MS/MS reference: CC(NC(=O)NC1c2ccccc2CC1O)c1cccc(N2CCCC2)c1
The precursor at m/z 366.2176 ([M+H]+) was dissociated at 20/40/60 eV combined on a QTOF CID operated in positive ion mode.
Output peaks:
BEGIN PEAKS
m/z 103.055 I 3
m/z 105.071 I 12
m/z 115.055 I 3
m/z 132.082 I 9
m/z 133.066 I 70
m/z 150.092 I 17
m/z 172.113 I 17
m/z 174.129 I 100
m/z 175.087 I 9
m/z 217.134 I 57
m/z 234.161 I 19
m/z 366.219 I 7
END PEAKS
